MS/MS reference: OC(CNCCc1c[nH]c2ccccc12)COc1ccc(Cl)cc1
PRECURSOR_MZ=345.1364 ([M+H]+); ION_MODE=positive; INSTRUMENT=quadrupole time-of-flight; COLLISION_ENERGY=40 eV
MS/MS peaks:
strong (>30%): 144.081
medium (5-30%): 117.070 132.081
weak (<5%): 127.055 143.073
